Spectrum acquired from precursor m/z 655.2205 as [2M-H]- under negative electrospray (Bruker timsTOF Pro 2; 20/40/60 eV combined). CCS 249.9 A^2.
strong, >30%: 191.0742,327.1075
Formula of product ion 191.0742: C9H8FN4-
Formula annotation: C17H14F2N4O
Name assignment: 2-(4-fluorophenyl)-N-{[3-(4-fluorophenyl)-1H-1,2,4-triazol-5-yl]methyl}acetamide
Write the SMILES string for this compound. O=C(Cc1ccc(F)cc1)NCc1nc(-c2ccc(F)cc2)n[nH]1
